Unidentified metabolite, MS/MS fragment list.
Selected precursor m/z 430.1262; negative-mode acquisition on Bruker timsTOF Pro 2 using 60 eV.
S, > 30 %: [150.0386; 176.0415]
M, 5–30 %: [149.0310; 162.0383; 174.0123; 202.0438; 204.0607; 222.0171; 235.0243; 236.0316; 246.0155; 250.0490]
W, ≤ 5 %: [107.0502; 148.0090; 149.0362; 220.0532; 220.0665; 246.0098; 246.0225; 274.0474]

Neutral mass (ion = [M-H]-): 430.1262 + 1.0073 = 431.1335 Da.
Mass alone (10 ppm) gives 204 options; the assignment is C21H25N3O3S2, error -0.6 ppm, RDBE 11.
Taking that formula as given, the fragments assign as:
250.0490 C11H12N3S2-, loss of C10H12O3
246.0155 C11H8N3S2-, loss of C10H16O3
236.0316 C10H10N3S2-, loss of C11H14O3
222.0171 C9H8N3S2-, loss of C12H16O3
204.0607 C10H10N3S-, loss of C11H14O3S
202.0438 C10H8N3S-, loss of C11H16O3S
176.0415 C9H8N2S-, loss of C12H16NO3S
174.0123 C8H4N3S-, loss of C13H20O3S
Substructures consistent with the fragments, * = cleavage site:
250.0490 *CSc1nc(N)c2c3c(sc2n1)CCCC3
236.0316 *Sc1nc(N)c2c3c(sc2n1)CCCC3
204.0607 *c1nc(N)c2c3c(sc2n1)CCCC3
202.0438 *c1nc(N)c2c3c(sc2n1)CCCC3
Match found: C21H25N3O3S2 / COc1ccc(COCC(O)CSc2nc(N)c3c4c(sc3n2)CCCC4)cc1
